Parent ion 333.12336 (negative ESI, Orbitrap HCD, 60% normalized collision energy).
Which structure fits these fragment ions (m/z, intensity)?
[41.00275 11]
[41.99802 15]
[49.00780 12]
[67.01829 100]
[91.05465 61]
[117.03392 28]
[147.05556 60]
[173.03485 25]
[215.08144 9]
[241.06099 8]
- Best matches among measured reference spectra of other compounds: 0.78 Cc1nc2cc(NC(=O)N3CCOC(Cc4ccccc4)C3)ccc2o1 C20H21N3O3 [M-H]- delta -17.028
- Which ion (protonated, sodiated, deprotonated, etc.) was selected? [M-H]-
- What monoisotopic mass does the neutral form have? 334.1317
- Anyone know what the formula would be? C20H18N2O3
- Are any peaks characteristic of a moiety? 41.99802 = cyanate
- Structure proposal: Cc1ccc(NC(=O)c2ccco2)cc1NC(=O)Cc1ccccc1
